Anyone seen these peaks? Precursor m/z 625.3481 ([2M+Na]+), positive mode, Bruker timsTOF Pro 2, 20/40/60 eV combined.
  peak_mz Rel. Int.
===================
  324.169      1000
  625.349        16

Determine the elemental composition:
C17H23N3O2
